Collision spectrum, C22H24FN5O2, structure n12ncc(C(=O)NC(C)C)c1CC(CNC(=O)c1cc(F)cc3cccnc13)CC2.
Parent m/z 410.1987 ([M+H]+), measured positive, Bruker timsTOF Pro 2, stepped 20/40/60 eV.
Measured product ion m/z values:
idx	m/e	Int.	assignment
1	410.2001	0.624	C22H25FN5O2+
2	351.1262	1.000	C19H16FN4O2+
3	333.1148	0.034	C19H14FN4O+
4	325.1464	0.035	C18H18FN4O+
5	307.1357	0.090	C18H16FN4+
6	279.1049	0.122	C16H12FN4+
7	278.1089	0.034
8	179.0821	0.743
9	174.0356	0.243	C10H5FNO+
10	173.0516	0.512	C10H6FN2+
11	161.0715	0.952	C9H9N2O+
12	160.0569	0.025
13	146.0403	0.110	C9H5FN+
14	135.0920	0.159	C8H11N2+
15	133.0763	0.067	C8H9N2+
16	119.0609	0.023	C7H7N2+
17	108.0810	0.027
18	107.0626	0.024
19	106.0653	0.046	C7H8N+
20	81.0451	0.036	C4H5N2+
Collision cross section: 195.6
